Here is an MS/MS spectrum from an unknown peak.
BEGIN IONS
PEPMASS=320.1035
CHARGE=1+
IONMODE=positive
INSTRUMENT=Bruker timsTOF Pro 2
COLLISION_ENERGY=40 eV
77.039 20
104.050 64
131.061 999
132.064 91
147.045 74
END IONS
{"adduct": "[M+H]+", "precursor_ion": "C18H14N3O3+", "diagnostic_ions": "77.039 = phenyl", "formula": "C18H13N3O3", "smiles": "O=C(NCc1nc2ccccc2[nH]1)c1cc(=O)c2ccccc2o1"}
